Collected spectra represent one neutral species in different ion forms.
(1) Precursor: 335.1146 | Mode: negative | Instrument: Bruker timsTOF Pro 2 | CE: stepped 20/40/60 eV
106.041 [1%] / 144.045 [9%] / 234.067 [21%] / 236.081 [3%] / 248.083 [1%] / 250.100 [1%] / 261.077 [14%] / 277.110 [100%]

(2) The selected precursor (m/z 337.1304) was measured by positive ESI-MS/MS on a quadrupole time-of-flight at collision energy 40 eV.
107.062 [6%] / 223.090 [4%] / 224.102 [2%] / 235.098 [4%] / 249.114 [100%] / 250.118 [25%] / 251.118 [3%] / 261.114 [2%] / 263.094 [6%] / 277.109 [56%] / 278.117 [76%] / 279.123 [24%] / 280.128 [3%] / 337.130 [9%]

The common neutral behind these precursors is 336.1219 from 335.1146 as [M-H]-, 336.1231 from 337.1304 as [M+H]+.
formula	C18H16N4O3
fragments	from the [M+H]+ precursor, 277.109 C16H13N4O+; 263.094 C15H11N4O+; 249.114 C15H13N4+; 223.090 C14H11N2O+; 107.062 C6H7N2+
smiles	Cn1cc(-c2ccnc(C=Cc3ccc(OCC(=O)O)cc3)n2)cn1
name	2-(4-{2-[4-(1-methyl-1H-pyrazol-4-yl)pyrimidin-2-yl]ethenyl}phenoxy)acetic acid
